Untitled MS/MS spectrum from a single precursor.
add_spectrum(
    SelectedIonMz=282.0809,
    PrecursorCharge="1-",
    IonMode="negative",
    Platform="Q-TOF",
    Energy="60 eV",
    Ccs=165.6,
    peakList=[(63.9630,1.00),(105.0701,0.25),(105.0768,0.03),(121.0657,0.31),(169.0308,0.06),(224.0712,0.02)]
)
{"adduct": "[M-H]-", "formula": "C13H17NO4S", "smiles": "C=CCN(CC(=O)O)S(=O)(=O)c1ccc(C)c(C)c1"}
